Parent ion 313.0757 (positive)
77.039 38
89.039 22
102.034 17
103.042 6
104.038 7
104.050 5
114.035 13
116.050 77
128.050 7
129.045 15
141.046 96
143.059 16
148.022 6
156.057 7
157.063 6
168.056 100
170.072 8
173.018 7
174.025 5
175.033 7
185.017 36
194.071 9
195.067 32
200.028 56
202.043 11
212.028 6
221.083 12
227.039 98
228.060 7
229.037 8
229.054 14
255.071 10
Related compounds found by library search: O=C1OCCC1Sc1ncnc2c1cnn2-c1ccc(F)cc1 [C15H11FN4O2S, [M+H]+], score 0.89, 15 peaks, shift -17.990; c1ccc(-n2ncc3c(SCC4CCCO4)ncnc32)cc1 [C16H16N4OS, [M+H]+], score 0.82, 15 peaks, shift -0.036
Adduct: [M+H]+
Anyone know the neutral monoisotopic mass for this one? 312.0681
Formula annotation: C15H12N4O2S
Which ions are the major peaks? 255.071 C13H11N4S+, 229.054 C11H9N4S+, 227.039 C11H7N4S+, 212.028 C11H6N3S+, 195.067 C11H7N4+, 77.039 C6H5+
Substructure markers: 77.039 = phenyl
Resolved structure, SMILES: O=C1OCCC1Sc1ncnc2c1cnn2-c1ccccc1
MS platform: Bruker timsTOF Pro 2
Collision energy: 60 eV
CCS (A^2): 168.4
